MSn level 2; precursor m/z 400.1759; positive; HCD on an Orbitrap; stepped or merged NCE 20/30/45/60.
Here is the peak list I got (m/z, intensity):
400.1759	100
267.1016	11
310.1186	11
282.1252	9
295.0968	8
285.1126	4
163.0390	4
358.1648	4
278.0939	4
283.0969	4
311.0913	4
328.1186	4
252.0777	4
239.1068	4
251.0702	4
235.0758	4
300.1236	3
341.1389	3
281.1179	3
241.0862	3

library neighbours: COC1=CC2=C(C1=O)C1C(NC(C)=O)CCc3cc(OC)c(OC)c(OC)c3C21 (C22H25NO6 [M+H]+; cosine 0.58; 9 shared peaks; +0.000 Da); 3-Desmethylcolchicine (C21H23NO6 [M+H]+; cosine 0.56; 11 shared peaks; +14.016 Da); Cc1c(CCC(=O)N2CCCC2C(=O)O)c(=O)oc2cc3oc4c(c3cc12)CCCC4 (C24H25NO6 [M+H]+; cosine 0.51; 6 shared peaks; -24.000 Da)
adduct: [M+H]+
formula: C22H25NO6
fragments: 295.0968 C18H15O4+, 285.1126 C17H17O4+, 282.1252 C18H18O3+, 267.1016 C17H15O3+, 163.0390 C9H7O3+
class: Hydrocarbon derivatives / Tropones
np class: Alkaloids > Tyrosine alkaloids
smiles: COc1cc2c(c(OC)c1OC)-c1ccc(OC)c(=O)cc1C(NC(C)=O)CC2
name: colchicine
main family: Colchicaceae
